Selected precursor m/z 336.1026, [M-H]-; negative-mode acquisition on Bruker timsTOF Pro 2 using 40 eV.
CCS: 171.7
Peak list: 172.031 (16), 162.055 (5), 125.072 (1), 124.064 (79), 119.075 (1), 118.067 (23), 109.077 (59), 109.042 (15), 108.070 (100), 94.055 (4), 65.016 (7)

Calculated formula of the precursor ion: C15H18N3O4S-. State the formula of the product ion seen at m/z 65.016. C3HN2-. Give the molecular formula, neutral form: C15H19N3O4S. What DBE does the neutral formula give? 8. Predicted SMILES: N(c1cc(C(=O)O)ccc1CC)S(=O)(=O)c1c[nH]c(C(C)C)n1.
